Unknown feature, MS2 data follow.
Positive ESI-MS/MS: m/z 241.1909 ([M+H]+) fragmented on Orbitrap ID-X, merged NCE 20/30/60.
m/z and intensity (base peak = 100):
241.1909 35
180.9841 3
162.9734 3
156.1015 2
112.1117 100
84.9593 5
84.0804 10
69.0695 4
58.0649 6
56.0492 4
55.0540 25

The [M+H]+ assignment implies a neutral mass of 241.1909 - 1.0073 = 240.1836 Da.
A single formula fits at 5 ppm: C13H24N2O2 (-0.6 ppm; RDBE 3).
Can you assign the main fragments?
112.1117 C7H14N+, loss of C6H11NO2
84.0804 C5H10N+, loss of C8H15NO2; tetrahydropyridinium (piperidine type)
69.0695 C5H9+, loss of C8H16N2O2
58.0649 C3H8N+, loss of C10H17NO2
56.0492 C3H6N+, loss of C10H19NO2
55.0540 C4H7+, loss of C9H18N2O2
Bond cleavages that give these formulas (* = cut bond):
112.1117 *C1CCN(CC)CC1
Structure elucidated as CCN1CCC(N2CCC(C(=O)O)CC2)CC1; its formula is C13H24N2O2.
